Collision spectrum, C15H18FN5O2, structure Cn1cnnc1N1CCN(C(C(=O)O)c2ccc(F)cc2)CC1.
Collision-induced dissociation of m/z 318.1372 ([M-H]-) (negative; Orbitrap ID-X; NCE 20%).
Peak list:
abundant (> 30 %)	136.0563 [C8H7FN-]	205.0889	274.1469 [C14H17FN5-]
less abundant (5–30 %)	97.0515 [C3H5N4-]	246.1155 [C12H13FN5-]
low abundance (≤ 5 %)	55.0297	152.0937 [C6H10N5-]	231.1046 [C12H12FN4-]
